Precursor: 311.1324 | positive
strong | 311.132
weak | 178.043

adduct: [M+H]+
formula: C17H18N4S
smiles: Cc1cccc(N2CCN(c3ncnc4ccsc34)CC2)c1
instrument: Orbitrap ID-X
collision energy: NCE 20%
